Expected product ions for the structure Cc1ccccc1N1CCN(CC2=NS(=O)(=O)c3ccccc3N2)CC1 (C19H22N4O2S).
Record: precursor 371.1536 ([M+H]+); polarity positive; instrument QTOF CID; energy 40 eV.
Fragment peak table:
+++ (30-100%): 146.097 [C10H12N+]; 174.116 [C11H14N2+]; 189.139 [C12H17N2+]. ++ (5-30%): 70.065 [C4H8N+]; 118.066 [C8H8N+]; 131.073 [C9H9N+]. + (0-5%): 134.097 [C9H12N+]; 173.108 [C11H13N2+].
